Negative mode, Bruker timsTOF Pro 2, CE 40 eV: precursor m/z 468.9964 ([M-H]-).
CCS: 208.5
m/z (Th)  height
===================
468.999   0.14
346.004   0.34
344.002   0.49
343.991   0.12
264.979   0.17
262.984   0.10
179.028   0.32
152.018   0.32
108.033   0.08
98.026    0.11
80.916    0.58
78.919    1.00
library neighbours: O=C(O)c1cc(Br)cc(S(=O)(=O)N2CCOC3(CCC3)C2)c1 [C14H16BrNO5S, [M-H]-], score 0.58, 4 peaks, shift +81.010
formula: C20H15BrN4O3S
diagnostic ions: 78.919 = bromide
smiles: O=C(CCc1nnc(-c2ccsc2)o1)Nc1ccc(Oc2cccc(Br)c2)nc1
